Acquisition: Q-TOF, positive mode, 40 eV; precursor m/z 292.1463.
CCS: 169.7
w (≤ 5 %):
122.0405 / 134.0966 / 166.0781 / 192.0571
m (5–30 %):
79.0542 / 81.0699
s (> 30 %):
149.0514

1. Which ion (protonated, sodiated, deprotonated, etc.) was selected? [M+H]+
2. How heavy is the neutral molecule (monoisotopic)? 291.1383
3. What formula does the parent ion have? C15H19FN3O2+
4. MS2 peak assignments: 149.0514 C8H6FN2+; 81.0699 C6H9+; 79.0542 C6H7+
5. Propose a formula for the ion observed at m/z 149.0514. C8H6FN2+
6. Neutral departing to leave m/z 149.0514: C7H13NO2
7. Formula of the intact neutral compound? C15H18FN3O2
8. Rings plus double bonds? 8
9. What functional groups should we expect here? amide; alcohol; benzene ring; imidazole; aryl fluoride
10. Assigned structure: CC(O)(C(=O)NCc1nc2cc(F)ccc2[nH]1)C1CCC1
